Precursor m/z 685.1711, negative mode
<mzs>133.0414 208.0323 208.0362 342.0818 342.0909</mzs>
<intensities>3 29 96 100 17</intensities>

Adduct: [2M-H]-. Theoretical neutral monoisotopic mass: 343.0903. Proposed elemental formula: C16H14FN5OS. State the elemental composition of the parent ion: C32H27F2N10O2S2-. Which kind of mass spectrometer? Bruker timsTOF Pro 2. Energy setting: 40 eV. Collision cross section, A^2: 265.5.
